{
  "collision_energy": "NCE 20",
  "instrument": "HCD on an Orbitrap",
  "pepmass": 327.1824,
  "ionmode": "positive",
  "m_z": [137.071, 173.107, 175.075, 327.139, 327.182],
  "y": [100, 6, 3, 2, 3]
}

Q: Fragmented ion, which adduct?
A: [M+H]+
Q: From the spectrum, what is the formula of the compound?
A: C18H22N4O2
Q: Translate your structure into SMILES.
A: CCc1nn(C)cc1C(=O)NC1CCC(=O)NC1c1ccccc1
